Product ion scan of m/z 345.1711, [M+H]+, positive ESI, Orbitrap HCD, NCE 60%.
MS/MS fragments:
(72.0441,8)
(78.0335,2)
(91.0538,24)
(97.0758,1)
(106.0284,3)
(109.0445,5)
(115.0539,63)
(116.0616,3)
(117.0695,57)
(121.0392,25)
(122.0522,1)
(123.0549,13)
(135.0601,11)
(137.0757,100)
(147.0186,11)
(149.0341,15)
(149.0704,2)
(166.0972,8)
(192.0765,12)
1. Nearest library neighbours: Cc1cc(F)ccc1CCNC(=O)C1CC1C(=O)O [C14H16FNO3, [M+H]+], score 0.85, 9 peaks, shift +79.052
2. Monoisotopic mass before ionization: 344.1649
3. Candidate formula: C18H21FN4O2
4. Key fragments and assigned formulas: 137.0757 C9H10F+, 117.0695 C9H9+, 115.0539 C9H7+
5. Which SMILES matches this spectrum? Cc1cc(F)ccc1C(C)NC(=O)Nc1ccc(C(=O)N(C)C)cn1
